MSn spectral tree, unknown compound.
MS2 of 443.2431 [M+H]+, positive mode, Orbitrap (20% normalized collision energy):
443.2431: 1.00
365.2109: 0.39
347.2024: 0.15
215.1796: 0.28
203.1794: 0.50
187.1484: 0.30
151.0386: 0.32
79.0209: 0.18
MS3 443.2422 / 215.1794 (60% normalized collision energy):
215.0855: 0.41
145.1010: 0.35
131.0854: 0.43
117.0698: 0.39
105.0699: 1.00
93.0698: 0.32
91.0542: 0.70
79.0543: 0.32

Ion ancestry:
C26H35O6+, minus C10H12O6 gives C16H23+
Identify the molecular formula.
C26H34O6
Based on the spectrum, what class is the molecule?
Steroids and steroid derivatives / Steroid lactones
NPClassifier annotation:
Terpenoids > Steroids
Name:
Cinobufagin
2D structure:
CC(=O)OC1C(c2ccc(=O)oc2)C2(C)CCC3C(CCC4CC(O)CCC43C)C23OC13
Which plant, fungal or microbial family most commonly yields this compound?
Bufonidae
